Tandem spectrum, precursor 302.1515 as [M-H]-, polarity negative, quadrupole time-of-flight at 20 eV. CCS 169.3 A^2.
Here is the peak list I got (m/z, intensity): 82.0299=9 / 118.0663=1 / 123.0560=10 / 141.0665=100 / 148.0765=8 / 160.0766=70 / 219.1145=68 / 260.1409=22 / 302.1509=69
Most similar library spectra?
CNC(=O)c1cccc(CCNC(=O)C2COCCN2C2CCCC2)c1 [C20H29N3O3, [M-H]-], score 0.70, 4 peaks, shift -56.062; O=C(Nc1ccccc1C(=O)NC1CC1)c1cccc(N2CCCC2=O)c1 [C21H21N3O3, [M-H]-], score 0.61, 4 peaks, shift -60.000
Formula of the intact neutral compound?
C16H21N3O3
Major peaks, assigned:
219.1145 C12H15N2O2-, 160.0766 C10H10NO-, 141.0665 C6H9N2O2-
Moieties:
amide; lactam; benzene ring
Proposed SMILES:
c1(NC(C)=O)ccc(CCNC(=O)CC2CCC(=O)N2)cc1
State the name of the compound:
N-[2-(4-acetamidophenyl)ethyl]-2-(5-oxopyrrolidin-2-yl)acetamide
